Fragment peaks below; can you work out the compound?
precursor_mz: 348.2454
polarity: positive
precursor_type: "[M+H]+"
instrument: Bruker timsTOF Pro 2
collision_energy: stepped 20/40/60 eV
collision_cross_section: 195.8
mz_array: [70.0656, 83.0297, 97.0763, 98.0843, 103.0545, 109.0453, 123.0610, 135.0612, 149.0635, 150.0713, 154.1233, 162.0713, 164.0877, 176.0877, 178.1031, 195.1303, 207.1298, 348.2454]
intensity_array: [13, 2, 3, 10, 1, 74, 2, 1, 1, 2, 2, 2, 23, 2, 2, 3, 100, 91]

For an [M+H]+ ion, the uncharged species has mass 348.2454 - 1.0073 = 347.2381 Da.
Q: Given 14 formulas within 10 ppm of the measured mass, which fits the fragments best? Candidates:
C17H31F2N3O2 -0.9 ppm, 12%
C20H30FN3O +2.4 ppm, 100%
C13H27F2N9 +6.8 ppm, 45%
C15H33N5O2S +7.6 ppm, 67%
The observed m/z 109.0453 matches C7H6F+, which is contained in C20H30FN3O and absent from C15H33N5O2S.
best_formula=C20H30FN3O ppm_error=+2.4 rdbe=7
Major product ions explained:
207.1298 C12H16FN2+, loss of C8H15NO
164.0877 C10H11FN+, loss of C10H20N2O
109.0453 C7H6F+, loss of C13H25N3O; fluorobenzyl
98.0843 C5H10N2+, loss of C15H21FNO
70.0656 C4H8N+, loss of C16H23FN2O
Parts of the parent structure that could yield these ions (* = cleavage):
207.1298 *CN1CCN(Cc2ccccc2F)CC1
109.0453 *Cc1ccccc1F
ID: O=C(CCN1CCN(Cc2ccccc2F)CC1)NC1CCCCC1  FORMULA: C20H30FN3O
